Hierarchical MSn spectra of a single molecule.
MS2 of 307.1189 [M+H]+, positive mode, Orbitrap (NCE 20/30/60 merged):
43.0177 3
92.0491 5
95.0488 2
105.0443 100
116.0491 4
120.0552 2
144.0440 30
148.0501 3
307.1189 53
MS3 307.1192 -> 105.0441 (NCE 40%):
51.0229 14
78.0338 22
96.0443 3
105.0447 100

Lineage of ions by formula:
C17H15N4O2+ -(C11H10N2O2)-> C6H5N2+
Give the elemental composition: C17H14N4O2
Structural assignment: c1(C=NNC(=O)c2c(-c3ccccc3)noc2C)ccncc1
Title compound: 5-methyl-3-phenyl-N'-(4-pyridinylmethylene)-4-isoxazolecarbohydrazide
